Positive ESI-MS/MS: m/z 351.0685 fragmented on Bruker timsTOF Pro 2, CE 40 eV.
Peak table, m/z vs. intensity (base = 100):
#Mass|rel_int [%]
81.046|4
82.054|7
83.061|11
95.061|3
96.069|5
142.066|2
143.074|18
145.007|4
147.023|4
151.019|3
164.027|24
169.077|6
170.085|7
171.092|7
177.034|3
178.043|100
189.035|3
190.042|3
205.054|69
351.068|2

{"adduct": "[M+H]+", "formula": "C15H15ClN4O2S", "smiles": "Cn1cnc(S(=O)(=O)N2CCn3c(cc4ccc(Cl)cc43)C2)c1"}
